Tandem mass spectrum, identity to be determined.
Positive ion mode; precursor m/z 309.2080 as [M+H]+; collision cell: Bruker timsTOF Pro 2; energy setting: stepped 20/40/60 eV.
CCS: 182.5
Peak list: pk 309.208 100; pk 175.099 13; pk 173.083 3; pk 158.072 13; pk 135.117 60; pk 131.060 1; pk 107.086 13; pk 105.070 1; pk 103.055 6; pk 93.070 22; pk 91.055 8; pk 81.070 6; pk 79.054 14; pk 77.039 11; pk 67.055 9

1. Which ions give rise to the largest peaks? 175.099 C9H11N4+, 158.072 C9H8N3+, 135.117 C10H15+, 107.086 C8H11+, 93.070 C7H9+, 81.070 C6H9+, 79.054 C6H7+, 77.039 C6H5+
2. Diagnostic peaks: 77.039 = phenyl
3. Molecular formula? C19H24N4
4. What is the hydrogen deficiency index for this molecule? 10
5. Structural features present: secondary amine, benzene ring
6. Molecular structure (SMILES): C1C2CC3CC1C(NCc1ncn(-c4ccccc4)n1)C(C2)C3
7. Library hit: N-[(1-phenyl-1H-1,2,4-triazol-3-yl)methyl]adamantan-2-amine
